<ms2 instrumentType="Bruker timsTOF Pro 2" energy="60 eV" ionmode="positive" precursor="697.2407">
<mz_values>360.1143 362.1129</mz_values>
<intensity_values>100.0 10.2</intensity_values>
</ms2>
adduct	[2M+Na]+
formula	C19H19N3OS
fragments	360.1143 C19H19N3NaOS+
rdbe	12
